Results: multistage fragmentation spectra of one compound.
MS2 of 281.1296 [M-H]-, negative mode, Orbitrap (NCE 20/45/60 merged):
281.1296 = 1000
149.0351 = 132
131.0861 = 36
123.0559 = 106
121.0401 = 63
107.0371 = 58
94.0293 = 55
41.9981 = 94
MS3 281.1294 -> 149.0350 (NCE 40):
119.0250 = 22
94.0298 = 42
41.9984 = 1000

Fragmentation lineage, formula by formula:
C17H17N2O2- -(C10H12)-> C7H5N2O2-
Elemental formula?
C17H18N2O2
Molecular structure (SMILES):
CC1(c2ccccc2)CC1C(=O)NCc1cncc(O)c1
